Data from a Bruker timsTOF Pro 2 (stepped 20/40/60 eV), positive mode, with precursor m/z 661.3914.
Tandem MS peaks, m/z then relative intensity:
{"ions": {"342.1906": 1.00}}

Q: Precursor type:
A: [2M+Na]+
Q: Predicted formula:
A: C16H25N5O2
Q: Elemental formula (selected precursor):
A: C32H50N10NaO4+
